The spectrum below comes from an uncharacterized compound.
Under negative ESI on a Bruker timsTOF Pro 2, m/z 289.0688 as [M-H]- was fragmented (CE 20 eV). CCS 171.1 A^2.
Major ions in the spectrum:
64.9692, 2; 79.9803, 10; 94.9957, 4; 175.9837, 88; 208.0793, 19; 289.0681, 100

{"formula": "C11H18N2O3S2", "smiles": "CC(C)CC(=O)NCCc1ccc(S(N)(=O)=O)s1", "name": "3-methyl-N-[2-(5-sulfamoylthiophen-2-yl)ethyl]butanamide"}
